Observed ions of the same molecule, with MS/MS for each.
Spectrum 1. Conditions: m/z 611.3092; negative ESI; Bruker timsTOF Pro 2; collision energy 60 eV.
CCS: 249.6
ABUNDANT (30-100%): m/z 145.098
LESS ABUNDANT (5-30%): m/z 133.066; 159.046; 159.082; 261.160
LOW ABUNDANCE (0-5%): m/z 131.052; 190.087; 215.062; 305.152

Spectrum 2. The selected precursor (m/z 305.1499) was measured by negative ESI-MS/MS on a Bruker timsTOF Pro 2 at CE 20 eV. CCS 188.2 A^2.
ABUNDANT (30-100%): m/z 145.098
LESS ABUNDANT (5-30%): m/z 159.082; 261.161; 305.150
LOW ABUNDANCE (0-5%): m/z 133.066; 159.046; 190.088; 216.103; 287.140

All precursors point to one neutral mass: 306.1582 from 611.3092 as [2M-H]-, 306.1572 from 305.1499 as [M-H]-.
{"formula": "C16H22N2O4", "fragments": "from the [2M-H]- precursor, 261.160 C15H21N2O2-; 159.046 C10H7O2-; 145.098 C6H13N2O2-; 133.066 C9H9O-", "smiles": "CN(C)CCN(CC(=O)O)C(=O)C1CCOc2ccccc21"}
